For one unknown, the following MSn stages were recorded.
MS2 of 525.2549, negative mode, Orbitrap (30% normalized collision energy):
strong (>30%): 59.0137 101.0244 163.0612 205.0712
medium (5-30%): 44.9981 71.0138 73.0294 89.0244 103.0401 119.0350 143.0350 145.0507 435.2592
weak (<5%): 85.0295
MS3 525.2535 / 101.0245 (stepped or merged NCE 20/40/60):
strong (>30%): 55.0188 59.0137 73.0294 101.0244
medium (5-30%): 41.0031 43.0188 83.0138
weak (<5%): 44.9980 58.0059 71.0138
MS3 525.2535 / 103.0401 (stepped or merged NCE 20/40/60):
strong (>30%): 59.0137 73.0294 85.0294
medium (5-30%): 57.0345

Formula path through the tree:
C23H41O13-, minus C19H36O10 gives C4H5O3-
C23H41O13-, minus C19H34O10 gives C4H7O3-
- Precursor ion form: [M+HCOO]-
- Chemical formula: C22H40O11
- How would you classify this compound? Fatty Acyls / Fatty acyl glycosides
- Please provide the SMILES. CC(=CCCC(C)(C)O)CCOC1OC(COC2OC(C)C(O)C(O)C2O)C(O)C(O)C1O
